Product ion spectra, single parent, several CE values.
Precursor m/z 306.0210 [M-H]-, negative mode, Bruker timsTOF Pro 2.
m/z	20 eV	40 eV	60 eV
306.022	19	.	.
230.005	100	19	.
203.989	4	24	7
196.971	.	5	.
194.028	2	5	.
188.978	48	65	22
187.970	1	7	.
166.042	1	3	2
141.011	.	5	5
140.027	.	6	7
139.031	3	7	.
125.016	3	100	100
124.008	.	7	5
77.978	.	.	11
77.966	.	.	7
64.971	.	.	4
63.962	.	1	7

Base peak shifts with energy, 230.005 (C9H9ClNO2S-) first, then 125.016 (C7H6Cl-) at the top of the ramp.
1. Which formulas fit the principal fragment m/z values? 230.005 C9H9ClNO2S-, 203.989 C7H7ClNO2S-, 188.978 C7H6ClO2S-, 125.016 C7H6Cl-
2. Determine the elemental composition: C11H14ClNO5S
3. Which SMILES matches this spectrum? COCC(NS(=O)(=O)c1ccc(Cl)c(C)c1)C(=O)O
